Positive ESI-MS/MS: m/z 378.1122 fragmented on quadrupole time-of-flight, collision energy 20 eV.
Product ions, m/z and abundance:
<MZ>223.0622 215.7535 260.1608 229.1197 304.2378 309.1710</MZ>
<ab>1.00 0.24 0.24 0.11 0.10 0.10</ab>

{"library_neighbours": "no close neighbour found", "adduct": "[M+H]+", "candidate_formulas": "C17H19N3O5S (+1.0 ppm), C14H20FN3O6S (-2.0 ppm), C18H20NO6P (+5.6 ppm); 124 CHNOPSFCl formulas within 10 ppm", "formula": "C17H19N3O5S", "smiles": "O=C(O)c1cccc2c1N(S(=O)(=O)c1cnn(C3CCOCC3)c1)CC2"}
